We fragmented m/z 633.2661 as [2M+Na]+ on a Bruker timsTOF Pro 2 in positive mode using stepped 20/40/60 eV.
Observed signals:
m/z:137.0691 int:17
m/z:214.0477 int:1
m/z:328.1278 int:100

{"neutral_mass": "305.1376", "formula": "C15H19N3O4", "smiles": "C1(NC(=O)c2cc(NC(=O)CC)ccc2O)CCCNC1=O"}
